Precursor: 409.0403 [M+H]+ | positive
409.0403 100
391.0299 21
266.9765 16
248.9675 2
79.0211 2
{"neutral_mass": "408.0334", "formula": "C18H13BrN6O", "smiles": "c1(Br)ccc(-n2ccc(C(=O)Nc3cn[nH]c3-c3ccccn3)n2)cc1", "name": "1-(4-bromophenyl)-N-[3-(pyridin-2-yl)-1H-pyrazol-4-yl]-1H-pyrazole-3-carboxamide", "instrument": "Orbitrap ID-X", "collision_energy": "NCE 20%"}
